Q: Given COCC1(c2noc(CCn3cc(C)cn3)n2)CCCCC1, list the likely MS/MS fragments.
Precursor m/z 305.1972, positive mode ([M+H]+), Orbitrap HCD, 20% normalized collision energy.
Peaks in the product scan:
83.060=0.08 95.086=0.09 137.108=0.05 169.134=0.29 170.118=0.15 191.118=0.04 223.145=1.00
